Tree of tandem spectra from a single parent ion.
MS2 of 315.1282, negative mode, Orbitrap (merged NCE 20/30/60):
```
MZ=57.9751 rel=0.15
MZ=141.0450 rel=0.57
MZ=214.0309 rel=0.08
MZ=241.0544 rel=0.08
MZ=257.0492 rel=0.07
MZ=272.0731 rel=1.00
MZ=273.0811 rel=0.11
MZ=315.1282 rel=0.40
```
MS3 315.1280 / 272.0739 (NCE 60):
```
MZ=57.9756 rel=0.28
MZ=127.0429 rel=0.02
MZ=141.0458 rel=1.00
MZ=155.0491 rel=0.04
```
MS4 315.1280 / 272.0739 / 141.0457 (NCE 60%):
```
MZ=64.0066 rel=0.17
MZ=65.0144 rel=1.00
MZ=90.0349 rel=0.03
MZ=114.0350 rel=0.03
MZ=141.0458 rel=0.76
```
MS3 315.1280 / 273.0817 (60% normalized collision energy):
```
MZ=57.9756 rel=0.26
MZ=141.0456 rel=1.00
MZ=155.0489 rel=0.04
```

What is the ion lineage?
C16H19N4OS-, minus C3H7 gives C13H12N4OS-
C16H19N4OS-, minus C3H6 gives C13H13N4OS-
adduct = [M-H]-
formula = C16H20N4OS
smiles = COCCn1c(SC(C)C)nnc1-c1c[nH]c2ccccc12
